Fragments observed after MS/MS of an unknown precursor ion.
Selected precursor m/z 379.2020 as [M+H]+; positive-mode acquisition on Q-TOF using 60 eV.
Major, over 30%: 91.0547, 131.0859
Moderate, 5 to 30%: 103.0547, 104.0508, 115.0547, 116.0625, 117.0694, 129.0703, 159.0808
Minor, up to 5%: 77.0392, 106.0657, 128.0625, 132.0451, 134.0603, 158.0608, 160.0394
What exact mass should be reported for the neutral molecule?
378.1943
Which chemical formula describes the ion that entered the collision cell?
C23H27N2O3+
Which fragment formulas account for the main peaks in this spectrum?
131.0859 C10H11+, 129.0703 C10H9+, 117.0694 C9H9+, 116.0625 C9H8+, 115.0547 C9H7+, 104.0508 C7H6N+, 103.0547 C8H7+, 91.0547 C7H7+
Give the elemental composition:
C23H26N2O3
Total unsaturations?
12
In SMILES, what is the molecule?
Cc1c(NC(=O)C2(Cc3ccccc3)CC2)cccc1C(=O)N1CCOCC1
